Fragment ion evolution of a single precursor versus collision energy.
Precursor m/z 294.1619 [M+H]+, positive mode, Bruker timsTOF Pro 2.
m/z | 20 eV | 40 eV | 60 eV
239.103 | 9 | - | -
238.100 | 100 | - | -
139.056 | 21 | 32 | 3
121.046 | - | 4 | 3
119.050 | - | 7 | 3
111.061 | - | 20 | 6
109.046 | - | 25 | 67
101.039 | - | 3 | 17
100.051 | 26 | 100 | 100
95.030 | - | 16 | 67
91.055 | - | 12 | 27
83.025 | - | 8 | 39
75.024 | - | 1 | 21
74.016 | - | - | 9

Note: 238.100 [C11H13FN3O2+] is the top peak at low CE, replaced by 100.051 [C3H6N3O+] once the energy is high.
{"formula": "C15H20FN3O2", "smiles": "Cc1nn(C(C)(C)C)c(=O)n1CCOc1cccc(F)c1"}
